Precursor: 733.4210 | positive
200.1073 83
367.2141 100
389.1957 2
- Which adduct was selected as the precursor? [2M+H]+
- Formula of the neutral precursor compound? C21H26N4O2
- Interpreted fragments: 367.2141 C21H27N4O2+, 200.1073 C13H14NO+
- Tentative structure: Cc1nc(C2CCCCN2C(=O)c2cccc3c2ccn3CC(C)C)no1
- Which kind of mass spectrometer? Bruker timsTOF Pro 2
- CE: 20/40/60 eV combined
- CCS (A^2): 263.6
